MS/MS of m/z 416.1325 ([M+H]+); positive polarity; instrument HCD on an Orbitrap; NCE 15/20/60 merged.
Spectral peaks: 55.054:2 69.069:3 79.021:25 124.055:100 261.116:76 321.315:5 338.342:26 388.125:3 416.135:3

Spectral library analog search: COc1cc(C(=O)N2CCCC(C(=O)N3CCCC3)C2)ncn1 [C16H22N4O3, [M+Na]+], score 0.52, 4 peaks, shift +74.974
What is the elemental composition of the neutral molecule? C22H22FNO4S
Can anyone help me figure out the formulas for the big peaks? 124.055 C7H7FN+
Report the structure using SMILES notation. C(C(O)COc1ccccc1)N(c1ccc(F)cc1)S(=O)(=O)c1ccc(C)cc1
